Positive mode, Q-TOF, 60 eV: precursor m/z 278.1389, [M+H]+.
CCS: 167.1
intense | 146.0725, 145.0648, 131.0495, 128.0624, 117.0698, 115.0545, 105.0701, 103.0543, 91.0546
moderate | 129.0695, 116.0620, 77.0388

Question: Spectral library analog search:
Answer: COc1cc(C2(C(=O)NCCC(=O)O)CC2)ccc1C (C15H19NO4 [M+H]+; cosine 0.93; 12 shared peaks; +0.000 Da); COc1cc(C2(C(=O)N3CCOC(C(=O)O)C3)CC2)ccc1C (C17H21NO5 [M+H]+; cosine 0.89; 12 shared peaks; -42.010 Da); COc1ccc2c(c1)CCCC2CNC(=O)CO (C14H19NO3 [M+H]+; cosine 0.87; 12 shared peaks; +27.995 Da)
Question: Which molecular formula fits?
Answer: C15H19NO4
Question: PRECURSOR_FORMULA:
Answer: C15H20NO4+
Question: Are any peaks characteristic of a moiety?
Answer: 77.0388 = phenyl
Question: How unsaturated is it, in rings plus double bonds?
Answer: 7
Question: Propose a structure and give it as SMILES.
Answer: COC(=O)CNC(=O)C1(c2ccc(C)c(OC)c2)CC1
Question: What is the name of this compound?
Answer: methyl 2-{[1-(3-methoxy-4-methylphenyl)cyclopropyl]formamido}acetate
